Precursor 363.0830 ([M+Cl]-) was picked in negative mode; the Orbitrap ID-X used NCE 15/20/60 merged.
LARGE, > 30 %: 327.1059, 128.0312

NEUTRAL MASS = 328.1136
CANDIDATE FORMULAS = C17H14F2N4O (+0.1 ppm), C9H18F2N6O3S (+2.1 ppm), C20H13FN4 (+3.6 ppm), C16H18F2O5 (+4.2 ppm), C13H23Cl2FN2O2 (+4.7 ppm); 32 CHNOPSFCl formulas within 5 ppm
FORMULA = C17H14F2N4O
SMILES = Cn1ncc(NC(=O)Nc2ccc(F)cc2F)c1-c1ccccc1
